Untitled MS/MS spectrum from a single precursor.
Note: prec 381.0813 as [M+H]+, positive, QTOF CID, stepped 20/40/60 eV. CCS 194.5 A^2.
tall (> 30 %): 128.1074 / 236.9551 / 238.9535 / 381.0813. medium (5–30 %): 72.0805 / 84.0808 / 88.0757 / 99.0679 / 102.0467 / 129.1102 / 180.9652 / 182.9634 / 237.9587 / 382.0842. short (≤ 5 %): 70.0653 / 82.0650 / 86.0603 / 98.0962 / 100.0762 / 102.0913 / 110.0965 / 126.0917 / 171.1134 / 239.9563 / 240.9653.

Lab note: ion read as [M+H]+, so M = 381.0813 - 1.0073 = 380.0740 Da.
Allowing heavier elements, C17H21BrN2O3 fits at +1.2 ppm (RDBE 8).
Reading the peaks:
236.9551 C10H6BrO2+, loss of C7H16N2O
180.9652 C8H6Br+, loss of C9H16N2O3
128.1074 C7H14NO+, loss of C10H8BrNO2
102.0467 C8H6+, loss of C9H16BrN2O3
88.0757 C4H10NO+, loss of C13H12BrNO2
84.0808 C5H10N+, loss of C12H12BrNO3
72.0805 C4H10N+, loss of C13H12BrNO3
Annotated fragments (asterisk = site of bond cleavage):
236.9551 *C(=O)c1oc2ccc(Br)cc2c1C
128.1074 *C(C)C1CN(C)CCO1
88.0757 *CN(C)CCO*
72.0805 *CCN(C)C*
These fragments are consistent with 5-bromo-3-methyl-N-[1-(4-methylmorpholin-2-yl)ethyl]-1-benzofuran-2-carboxamide, C17H21BrN2O3 (Cc1c(C(=O)NC(C)C2CN(C)CCO2)oc2ccc(Br)cc12).
